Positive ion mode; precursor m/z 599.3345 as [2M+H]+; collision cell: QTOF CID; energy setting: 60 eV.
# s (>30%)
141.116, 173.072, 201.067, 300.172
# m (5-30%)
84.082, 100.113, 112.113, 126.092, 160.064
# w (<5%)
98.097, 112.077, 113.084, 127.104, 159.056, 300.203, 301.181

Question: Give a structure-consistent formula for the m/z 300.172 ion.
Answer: C17H22N3O2+
Question: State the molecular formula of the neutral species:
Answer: C17H21N3O2
Question: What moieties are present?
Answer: amide, benzene ring, piperidine, pyrazole
Question: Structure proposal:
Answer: CC1CCN(C(=O)COc2ccc(-n3cccn3)cc2)CC1
